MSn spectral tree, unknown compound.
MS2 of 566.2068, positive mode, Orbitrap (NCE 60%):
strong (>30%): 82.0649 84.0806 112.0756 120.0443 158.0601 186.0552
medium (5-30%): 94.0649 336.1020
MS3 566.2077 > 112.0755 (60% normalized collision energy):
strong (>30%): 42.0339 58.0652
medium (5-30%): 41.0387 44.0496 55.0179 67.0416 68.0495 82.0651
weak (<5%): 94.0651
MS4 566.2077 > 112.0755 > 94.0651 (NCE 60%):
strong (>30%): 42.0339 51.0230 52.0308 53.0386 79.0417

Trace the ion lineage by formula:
C31H29ClN7O2+ -(C25H19ClN6O)-> C6H10NO+ -(H2O)-> C6H8N+
1. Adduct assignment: [M+H]+
2. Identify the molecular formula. C31H28ClN7O2
3. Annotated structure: CN(C)CC=CC(=O)Nc1ccc(C(=O)Nc2cccc(Nc3ncc(Cl)c(-c4c[nH]c5ccccc45)n3)c2)cc1
4. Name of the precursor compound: THZ1
